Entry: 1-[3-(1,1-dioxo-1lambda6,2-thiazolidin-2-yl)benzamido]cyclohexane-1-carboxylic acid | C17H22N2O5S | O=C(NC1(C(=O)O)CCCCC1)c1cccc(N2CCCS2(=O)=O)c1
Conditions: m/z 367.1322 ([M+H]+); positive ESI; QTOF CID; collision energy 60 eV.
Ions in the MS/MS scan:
224.0389 (380), 196.0434 (182), 132.0815 (267), 132.0452 (155), 117.0579 (413), 105.0704 (197), 104.0502 (999), 77.0394 (171)
Ion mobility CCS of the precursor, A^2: 179.1
